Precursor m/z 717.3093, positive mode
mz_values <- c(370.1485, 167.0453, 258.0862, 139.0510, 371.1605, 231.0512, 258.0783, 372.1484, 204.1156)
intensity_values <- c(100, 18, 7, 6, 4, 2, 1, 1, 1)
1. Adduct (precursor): [2M+Na]+
2. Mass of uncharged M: 347.1594
3. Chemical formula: C16H21N5O4
4. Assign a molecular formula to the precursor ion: C32H42N10NaO8+
5. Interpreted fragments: 370.1485 C16H21N5NaO4+, 167.0453 C7H7N2O3+, 139.0510 C6H7N2O2+
6. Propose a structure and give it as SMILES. CC(C)c1nc(C2CCCN2C(=O)Cn2ccc(=O)n(C)c2=O)no1
7. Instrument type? Bruker timsTOF Pro 2
8. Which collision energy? 60 eV
9. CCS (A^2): 250.6
